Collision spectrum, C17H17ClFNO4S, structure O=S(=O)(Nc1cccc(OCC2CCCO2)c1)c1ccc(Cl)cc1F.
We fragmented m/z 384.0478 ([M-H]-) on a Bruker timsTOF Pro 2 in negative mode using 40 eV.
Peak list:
abundant: m/z 123.996 199.045 215.015 278.976
less abundant: m/z 179.038 192.103 [C11H14NO2-] 235.021 384.050 [C17H16ClFNO4S-]
CCS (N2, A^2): 185.9
